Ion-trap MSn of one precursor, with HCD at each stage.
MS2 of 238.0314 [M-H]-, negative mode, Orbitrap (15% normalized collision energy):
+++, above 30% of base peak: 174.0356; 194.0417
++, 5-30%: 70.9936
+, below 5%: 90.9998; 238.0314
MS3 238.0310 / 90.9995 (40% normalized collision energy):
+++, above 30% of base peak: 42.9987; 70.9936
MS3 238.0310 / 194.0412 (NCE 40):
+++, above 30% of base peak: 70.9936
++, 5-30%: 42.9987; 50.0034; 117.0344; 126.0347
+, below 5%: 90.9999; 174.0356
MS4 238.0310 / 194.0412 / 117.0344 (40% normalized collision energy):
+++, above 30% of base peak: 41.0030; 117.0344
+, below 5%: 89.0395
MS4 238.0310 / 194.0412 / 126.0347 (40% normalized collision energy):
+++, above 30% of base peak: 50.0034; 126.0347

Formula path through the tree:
C11H6F2NO3-, minus CO2 gives C10H6F2NO-, minus CH2F2O gives C9H4N-
FORMULA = C11H7F2NO3
SMILES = O=C(O)c1oc(-c2ccccc2)nc1C(F)F
